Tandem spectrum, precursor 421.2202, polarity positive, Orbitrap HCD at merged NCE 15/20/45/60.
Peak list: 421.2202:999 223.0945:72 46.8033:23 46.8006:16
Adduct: [M+Na]+
Formula: C21H34O7
Smiles: CCC(CC1CCC(C(C)C(=O)O)O1)OC(=O)C(C)C1CCC(CC(C)=O)O1
